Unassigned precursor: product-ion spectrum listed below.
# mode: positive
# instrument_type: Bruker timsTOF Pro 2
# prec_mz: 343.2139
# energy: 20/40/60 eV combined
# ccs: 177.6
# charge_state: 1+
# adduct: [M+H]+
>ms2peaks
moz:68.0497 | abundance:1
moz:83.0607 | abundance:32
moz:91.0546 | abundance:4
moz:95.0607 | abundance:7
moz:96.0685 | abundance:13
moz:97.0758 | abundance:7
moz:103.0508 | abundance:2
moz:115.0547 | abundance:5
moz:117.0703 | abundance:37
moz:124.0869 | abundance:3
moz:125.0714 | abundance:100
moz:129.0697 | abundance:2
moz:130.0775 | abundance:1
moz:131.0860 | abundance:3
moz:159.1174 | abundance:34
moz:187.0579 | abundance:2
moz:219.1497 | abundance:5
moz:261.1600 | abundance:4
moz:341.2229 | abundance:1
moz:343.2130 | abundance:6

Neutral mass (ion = [M+H]+): 343.2139 - 1.0073 = 342.2066 Da.
For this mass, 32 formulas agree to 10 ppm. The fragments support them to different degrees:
C16H27FN4O3 -0.3 ppm, 90%
C17H31N2O3P -1.8 ppm, 90%
C19H26N4O2 +3.1 ppm, 94%
C16H30N4O2S -6.8 ppm, 90%
C12H23FN10O +7.6 ppm, 93%
Candidate C19H26N4O2 preferred (+3.1 ppm, RDBE 9); candidates such as C12H23FN10O achieve the same coverage only with more heteroatom kinds.
Breaking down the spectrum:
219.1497 C13H19N2O+, loss of C6H8N2O
159.1174 C12H15+, loss of C7H12N4O2
125.0714 C6H9N2O+, loss of C13H18N2O
117.0703 C9H9+, loss of C10H18N4O2
115.0547 C9H7+, loss of C10H20N4O2
97.0758 C5H9N2+, loss of C14H18N2O2
96.0685 C5H8N2+, loss of C14H19N2O2
95.0607 C5H7N2+, loss of C14H20N2O2
83.0607 C4H7N2+, loss of C15H20N2O2
Annotated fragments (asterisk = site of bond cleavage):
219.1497 *NC(=O)NC1CCC(C)(C)c2ccccc21
159.1174 *C1CCC(C)(C)c2ccccc21
125.0714 *C(CO)c1cnn(C)c1
117.0703 *c1ccccc1C(*)(C)C
Candidate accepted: CC1(C)CCC(NC(=O)NC(CO)c2cnn(C)c2)c2ccccc21, C19H26N4O2.
